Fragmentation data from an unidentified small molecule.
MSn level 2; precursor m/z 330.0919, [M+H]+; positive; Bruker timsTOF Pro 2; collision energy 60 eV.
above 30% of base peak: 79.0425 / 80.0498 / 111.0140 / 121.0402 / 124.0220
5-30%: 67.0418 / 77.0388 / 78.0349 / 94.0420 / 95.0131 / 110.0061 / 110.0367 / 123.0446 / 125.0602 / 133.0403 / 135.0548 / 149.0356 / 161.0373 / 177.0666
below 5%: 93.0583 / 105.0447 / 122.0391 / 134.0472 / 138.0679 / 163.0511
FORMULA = C16H15N3O3S
GROUPS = methoxy; thioether; benzene ring; pyridine
SMILES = COc1ccc(-c2noc(CSc3ccncc3)n2)cc1OC
